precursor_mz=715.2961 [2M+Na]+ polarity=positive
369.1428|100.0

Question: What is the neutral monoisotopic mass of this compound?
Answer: 346.1529
Question: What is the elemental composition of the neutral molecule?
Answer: C18H22N2O5
Question: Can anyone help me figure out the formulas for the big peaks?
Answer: 369.1428 C18H22N2NaO5+
Question: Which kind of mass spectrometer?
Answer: Bruker timsTOF Pro 2
Question: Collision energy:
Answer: 40 eV
Question: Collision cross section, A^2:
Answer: 256.3
